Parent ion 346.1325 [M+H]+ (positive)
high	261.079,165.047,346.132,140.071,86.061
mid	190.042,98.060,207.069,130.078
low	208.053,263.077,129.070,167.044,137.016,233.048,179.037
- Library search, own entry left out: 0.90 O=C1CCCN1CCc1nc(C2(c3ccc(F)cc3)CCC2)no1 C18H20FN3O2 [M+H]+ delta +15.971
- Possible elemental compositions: C18H20ClN3O2 (+2.4 ppm), C11H14F3N9O (-6.1 ppm), C10H17FN9O2P (+7.4 ppm), C12H27NO6S2 (-8.0 ppm), C12H25Cl2N3O4 (+8.7 ppm); 65 CHNOPSFCl formulas within 10 ppm
- Molecular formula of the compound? C18H20ClN3O2
- Predicted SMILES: O=C1CCCN1CCc1nc(C2(c3cccc(Cl)c3)CCC2)no1
- MS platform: Bruker timsTOF Pro 2
- CE: 20 eV
- Collision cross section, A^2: 178.6
